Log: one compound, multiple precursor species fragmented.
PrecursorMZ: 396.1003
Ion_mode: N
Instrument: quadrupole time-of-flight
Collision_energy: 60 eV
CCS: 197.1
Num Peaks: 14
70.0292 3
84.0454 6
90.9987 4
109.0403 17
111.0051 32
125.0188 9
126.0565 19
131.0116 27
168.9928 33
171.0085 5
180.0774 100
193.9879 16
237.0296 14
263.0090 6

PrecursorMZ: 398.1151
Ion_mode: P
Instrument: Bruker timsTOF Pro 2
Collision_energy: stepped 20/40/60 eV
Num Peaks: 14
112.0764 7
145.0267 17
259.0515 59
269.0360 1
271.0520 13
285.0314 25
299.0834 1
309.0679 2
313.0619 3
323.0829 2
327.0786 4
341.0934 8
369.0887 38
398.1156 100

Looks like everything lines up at 397.1076 from 396.1003 as [M-H]-, 397.1078 from 398.1151 as [M+H]+ neutral.
formula: C18H18F3N3O2S
fragments: from the [M-H]- precursor, 237.0296 C11H7F2N2S-; 131.0116 C6H2F3-; 126.0565 C6H8NO2-; 111.0051 C6HF2-; 109.0403 C5H5N2O-
name: 3-methyl-N-{4-methyl-5-[(2,3,4-trifluorophenyl)methyl]-1,3-thiazol-2-yl}-6-oxopiperidine-3-carboxamide
smiles: Cc1nc(NC(=O)C2(C)CCC(=O)NC2)sc1Cc1ccc(F)c(F)c1F
